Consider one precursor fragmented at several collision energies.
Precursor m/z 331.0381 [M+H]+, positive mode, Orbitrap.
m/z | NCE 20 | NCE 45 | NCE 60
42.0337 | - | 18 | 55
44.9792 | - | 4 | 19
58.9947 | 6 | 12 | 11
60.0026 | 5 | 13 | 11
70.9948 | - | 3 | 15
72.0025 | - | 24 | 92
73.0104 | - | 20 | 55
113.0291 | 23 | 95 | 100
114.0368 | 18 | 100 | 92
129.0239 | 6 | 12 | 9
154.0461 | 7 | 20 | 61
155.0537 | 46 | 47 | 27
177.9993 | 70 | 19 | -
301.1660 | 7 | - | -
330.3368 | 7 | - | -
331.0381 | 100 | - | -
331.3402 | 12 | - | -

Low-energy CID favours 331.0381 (C13H13F2N2O2S2+), whereas high-energy CID favours 113.0291 (C5H7NS+).
1. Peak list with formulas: 177.9993 C5H8NO2S2+, 154.0461 C8H6F2N+, 114.0368 C5H8NS+, 113.0291 C5H7NS+, 42.0337 C2H4N+
2. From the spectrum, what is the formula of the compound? C13H12F2N2O2S2
3. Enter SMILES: Cc1nc(C)c(S(=O)(=O)N2CCc3c(F)cc(F)cc32)s1
